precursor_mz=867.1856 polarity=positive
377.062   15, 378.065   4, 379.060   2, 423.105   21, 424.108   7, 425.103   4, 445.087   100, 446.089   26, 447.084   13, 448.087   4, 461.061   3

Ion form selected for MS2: [2M+Na]+. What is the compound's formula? C19H22N2O5S2. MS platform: Bruker timsTOF Pro 2. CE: 40 eV. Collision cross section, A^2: 279.6.
